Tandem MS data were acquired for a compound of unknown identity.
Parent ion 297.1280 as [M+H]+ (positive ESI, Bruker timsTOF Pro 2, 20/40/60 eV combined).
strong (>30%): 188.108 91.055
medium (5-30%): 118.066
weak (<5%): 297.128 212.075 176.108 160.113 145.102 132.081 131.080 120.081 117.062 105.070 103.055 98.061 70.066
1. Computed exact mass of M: 296.1195
2. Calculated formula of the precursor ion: C14H21N2O3S+
3. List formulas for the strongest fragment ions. 188.108 C12H14NO+; 118.066 C8H8N+; 91.055 C7H7+
4. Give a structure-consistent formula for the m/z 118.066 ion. C8H8N+
5. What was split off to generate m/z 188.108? C2H7NO2S
6. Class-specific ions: 91.055 = benzyl/tropylium
7. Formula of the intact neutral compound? C14H20N2O3S
8. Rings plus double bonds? 6
9. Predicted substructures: lactam, sulfonamide, benzene ring
10. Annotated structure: C(c1ccc(CNS(=O)(=O)CC)cc1)N1CCCC1=O
